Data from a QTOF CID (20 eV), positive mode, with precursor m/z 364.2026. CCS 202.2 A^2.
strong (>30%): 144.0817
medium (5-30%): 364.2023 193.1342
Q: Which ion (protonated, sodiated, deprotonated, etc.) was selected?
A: [M+H]+
Q: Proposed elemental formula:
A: C22H25N3O2
Q: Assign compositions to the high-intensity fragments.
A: 193.1342 C11H17N2O+, 144.0817 C10H10N+
Q: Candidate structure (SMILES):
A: CC(C)CC(=O)Nc1ccc(NC(=O)Cc2cn(C)c3ccccc23)cc1
